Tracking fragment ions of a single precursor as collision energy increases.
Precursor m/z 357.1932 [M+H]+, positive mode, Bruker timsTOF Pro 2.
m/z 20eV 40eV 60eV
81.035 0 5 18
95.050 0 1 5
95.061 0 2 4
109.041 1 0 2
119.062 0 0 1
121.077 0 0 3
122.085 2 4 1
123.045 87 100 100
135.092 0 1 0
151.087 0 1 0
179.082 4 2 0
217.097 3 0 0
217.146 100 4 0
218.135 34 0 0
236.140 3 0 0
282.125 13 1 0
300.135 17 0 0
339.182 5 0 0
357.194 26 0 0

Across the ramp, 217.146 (C12H17N4+) is the base peak at the low end and 123.045 (C7H7O2+) at the high end.
Fragments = 300.135 C16H18N3O3+; 282.125 C16H16N3O2+; 217.146 C12H17N4+; 123.045 C7H7O2+; 81.035 C5H5O+
Formula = C19H24N4O3
Smiles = Cc1cc(C(=O)NC2CCC(=O)N(C3CC3)C2c2ccnn2C)c(C)o1
